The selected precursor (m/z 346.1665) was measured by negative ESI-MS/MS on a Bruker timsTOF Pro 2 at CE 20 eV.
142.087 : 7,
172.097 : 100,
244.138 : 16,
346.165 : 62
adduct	[M-H]-
candidate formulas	C19H25NO5 (+1.5 ppm), C16H26FNO6 (-1.8 ppm), C16H29NO5S (-8.3 ppm), C12H25F4N5S (-8.4 ppm), C23H25NS (+8.7 ppm); 41 CHNOPSFCl formulas within 10 ppm
formula	C19H25NO5
groups	carboxylic acid, amide, benzene ring
smiles	O=C(O)CCN(C(=O)CC1OCCc2ccccc21)C1CCOCC1
